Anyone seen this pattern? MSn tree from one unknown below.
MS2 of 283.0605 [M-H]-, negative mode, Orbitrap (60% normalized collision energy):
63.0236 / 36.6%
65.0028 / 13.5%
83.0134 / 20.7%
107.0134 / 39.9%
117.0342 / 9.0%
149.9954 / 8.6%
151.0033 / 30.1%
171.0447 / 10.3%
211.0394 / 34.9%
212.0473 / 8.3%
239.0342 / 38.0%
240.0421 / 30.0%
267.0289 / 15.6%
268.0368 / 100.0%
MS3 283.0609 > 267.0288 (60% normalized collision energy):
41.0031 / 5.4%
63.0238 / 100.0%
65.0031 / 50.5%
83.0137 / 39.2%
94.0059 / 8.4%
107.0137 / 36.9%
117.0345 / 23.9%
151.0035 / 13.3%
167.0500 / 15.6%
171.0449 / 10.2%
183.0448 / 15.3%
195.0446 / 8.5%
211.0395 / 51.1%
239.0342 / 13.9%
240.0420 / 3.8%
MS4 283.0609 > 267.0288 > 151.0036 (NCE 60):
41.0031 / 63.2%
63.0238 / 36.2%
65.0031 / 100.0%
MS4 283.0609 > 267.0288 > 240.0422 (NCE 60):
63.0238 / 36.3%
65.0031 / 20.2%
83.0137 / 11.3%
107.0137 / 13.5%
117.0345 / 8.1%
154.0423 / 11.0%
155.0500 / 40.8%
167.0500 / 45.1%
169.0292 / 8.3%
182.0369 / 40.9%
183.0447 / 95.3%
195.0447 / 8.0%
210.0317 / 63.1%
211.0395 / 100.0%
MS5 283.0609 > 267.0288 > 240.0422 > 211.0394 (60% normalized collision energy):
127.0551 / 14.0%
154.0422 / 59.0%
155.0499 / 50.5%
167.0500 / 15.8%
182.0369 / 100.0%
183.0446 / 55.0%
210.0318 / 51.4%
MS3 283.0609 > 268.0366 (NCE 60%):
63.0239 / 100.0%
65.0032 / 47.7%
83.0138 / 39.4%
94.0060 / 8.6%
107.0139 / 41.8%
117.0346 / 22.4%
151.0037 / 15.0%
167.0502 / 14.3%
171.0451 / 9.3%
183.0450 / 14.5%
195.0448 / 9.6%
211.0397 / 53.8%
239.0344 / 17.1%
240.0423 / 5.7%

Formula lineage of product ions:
C16H11O5- -(CH4)-> C15H7O5-
C16H11O5- -(CH3)-> C15H8O5-
Formula: C16H12O5
Np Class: Shikimates and Phenylpropanoids > Flavonoids > Flavones
Smiles: c1(=O)cc(-c2ccc(OC)cc2)oc2cc(O)cc(O)c12
Name: acacetin
